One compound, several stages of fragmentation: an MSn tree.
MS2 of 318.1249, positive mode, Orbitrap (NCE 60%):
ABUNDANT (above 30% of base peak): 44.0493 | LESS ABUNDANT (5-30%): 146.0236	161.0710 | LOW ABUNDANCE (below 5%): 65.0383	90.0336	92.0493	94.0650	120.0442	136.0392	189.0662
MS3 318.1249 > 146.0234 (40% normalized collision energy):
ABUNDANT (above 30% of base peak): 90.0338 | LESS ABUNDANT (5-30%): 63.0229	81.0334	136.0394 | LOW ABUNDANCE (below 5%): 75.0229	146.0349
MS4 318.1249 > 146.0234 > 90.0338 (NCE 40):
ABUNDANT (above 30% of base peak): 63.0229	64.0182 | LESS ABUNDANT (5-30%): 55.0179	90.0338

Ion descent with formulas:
C16H17FN3O3+ -(C8H13FN2O)-> C8H4NO2+ -(C2O2)-> C6H4N+
{"adduct": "[M+H]+", "formula": "C16H16FN3O3", "smiles": "NC(=O)c1cccc(NC(=O)NCCOc2ccc(F)cc2)c1"}
